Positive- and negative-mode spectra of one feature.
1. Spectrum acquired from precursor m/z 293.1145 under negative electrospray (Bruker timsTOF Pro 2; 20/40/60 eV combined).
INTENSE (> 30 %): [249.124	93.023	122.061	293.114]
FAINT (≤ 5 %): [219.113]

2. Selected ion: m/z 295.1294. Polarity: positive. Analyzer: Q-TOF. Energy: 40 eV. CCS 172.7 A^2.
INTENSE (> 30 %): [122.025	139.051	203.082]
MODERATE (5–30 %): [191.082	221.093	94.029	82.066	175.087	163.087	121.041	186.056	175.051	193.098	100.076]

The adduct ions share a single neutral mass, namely 294.1218 from 293.1145 as [M-H]-; 294.1221 from 295.1294 as [M+H]+.
FORMULA: C14H18N2O5
FRAGMENTS: from the [M-H]- precursor, 249.124 C13H17N2O3-, 122.061 C7H8NO-, 93.023 C5H3NO-
SMILES: CCOc1cc(C(=O)NC2(C(=O)O)CCOCC2)ccn1
